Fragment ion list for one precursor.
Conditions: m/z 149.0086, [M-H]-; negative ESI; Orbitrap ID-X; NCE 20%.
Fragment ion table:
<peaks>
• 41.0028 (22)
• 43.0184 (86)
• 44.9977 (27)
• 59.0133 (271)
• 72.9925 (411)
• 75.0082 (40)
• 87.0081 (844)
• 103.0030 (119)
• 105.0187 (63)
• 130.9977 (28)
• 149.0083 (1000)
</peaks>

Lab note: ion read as [M-H]-, so M = 149.0086 + 1.0073 = 150.0159 Da.
Unambiguously C4H6O6: the only formula within 5 ppm (-3.7 ppm, RDBE 2).
Taking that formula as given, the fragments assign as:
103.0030 C3H3O4-, loss of formic acid (or H2O + CO) (CH2O2)
87.0081 C3H3O3-, loss of CH2O3
72.9925 C2HO3-, loss of C2H4O3
59.0133 C2H3O2-, loss of C2H2O4; acetate or sugar cross-ring ion
43.0184 C2H3O-, loss of C2H2O5
Pathway/superclass/class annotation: Fatty acids; Fatty Acids and Conjugates
Result: Tartaric acid | C4H6O6 | O=C(O)C(O)C(O)C(=O)O
